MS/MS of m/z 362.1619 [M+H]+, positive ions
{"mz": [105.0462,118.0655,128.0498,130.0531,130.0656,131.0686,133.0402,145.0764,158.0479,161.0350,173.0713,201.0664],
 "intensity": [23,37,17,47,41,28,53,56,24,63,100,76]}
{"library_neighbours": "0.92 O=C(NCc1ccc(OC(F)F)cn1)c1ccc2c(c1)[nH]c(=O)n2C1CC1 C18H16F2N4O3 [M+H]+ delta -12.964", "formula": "C20H19N5O2", "precursor_ion": "C20H20N5O2+", "fragments": "201.0664 C11H9N2O2+, 173.0713 C10H9N2O+, 161.0350 C8H5N2O2+, 145.0764 C9H9N2+, 133.0402 C7H5N2O+", "smiles": "Cc1ccc2[nH]c(CNC(=O)c3ccc4c(c3)[nH]c(=O)n4C3CC3)nc2c1", "instrument": "Bruker timsTOF Pro 2", "collision_energy": "60 eV", "ccs": "198.1"}
